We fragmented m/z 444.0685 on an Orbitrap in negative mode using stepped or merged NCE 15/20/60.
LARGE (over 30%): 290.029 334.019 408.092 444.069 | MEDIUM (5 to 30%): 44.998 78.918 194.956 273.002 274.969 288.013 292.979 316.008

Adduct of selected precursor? [M+Cl]-. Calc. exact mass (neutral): 409.1001. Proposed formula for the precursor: C18H24BrClN3O3-. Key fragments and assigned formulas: 408.092 C18H23BrN3O3-; 334.019 C14H13BrN3O2-; 288.013 C13H11BrN3-; 273.002 C13H10BrN2-; 194.956 C7H4BrN2-; 78.918 Br-; 44.998 CHO2-. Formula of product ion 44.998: CHO2-. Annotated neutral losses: ClH (hydrogen chloride) to 408.092. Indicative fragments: 78.918 = bromide. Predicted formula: C18H24BrN3O3. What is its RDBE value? 8. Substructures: amide, aniline nitrogen, carbamate, benzene ring, piperidine, pyrrolidine, aryl bromide. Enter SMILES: CC(C)(C)OC(=O)N1C2CCC(C2)C1C(=O)Nc1ccc(Br)cc1N.
